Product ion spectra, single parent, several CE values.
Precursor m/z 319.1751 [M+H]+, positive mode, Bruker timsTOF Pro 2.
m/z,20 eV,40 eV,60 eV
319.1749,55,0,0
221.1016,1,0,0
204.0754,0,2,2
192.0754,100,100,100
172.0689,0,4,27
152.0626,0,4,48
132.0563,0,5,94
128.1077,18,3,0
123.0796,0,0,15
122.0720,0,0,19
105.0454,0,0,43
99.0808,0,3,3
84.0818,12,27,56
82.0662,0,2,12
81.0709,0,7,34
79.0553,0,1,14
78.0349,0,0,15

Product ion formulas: 192.0754 C7H9F3N3+; 128.1077 C7H14NO+; 84.0818 C5H10N+; 82.0662 C5H8N+; 81.0709 C6H9+
What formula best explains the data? C14H21F3N4O
SMILES: FC(F)(F)C1CCCn2c(CNC3CCCOCC3)nnc21
